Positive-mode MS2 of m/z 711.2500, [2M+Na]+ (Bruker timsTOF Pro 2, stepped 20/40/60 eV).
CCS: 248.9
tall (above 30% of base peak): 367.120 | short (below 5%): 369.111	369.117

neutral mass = 344.1307
formula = C17H20N4O2S
